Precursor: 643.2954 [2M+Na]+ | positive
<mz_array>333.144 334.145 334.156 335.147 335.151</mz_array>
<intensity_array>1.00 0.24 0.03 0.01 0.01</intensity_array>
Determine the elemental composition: C16H18N6O. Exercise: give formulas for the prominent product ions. 333.144 C16H18N6NaO+. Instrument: Bruker timsTOF Pro 2. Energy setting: 20 eV. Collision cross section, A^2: 253.7.
